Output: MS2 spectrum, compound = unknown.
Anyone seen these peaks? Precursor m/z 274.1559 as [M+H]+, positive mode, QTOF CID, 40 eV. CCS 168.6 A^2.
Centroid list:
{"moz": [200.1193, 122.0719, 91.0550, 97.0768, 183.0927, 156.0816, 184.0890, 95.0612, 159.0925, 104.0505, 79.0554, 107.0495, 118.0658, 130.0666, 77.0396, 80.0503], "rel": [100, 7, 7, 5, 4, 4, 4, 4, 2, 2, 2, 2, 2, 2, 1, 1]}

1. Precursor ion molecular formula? C15H20N3O2+
2. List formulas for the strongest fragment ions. 200.1193 C12H14N3+; 184.0890 C11H10N3+; 122.0719 C6H8N3+; 97.0768 C5H9N2+; 95.0612 C5H7N2+; 91.0550 C7H7+
3. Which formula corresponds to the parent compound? C15H19N3O2
4. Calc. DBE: 8
5. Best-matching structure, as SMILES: Cn1nc(C)cc1NC(=O)C(OCC)c1ccccc1
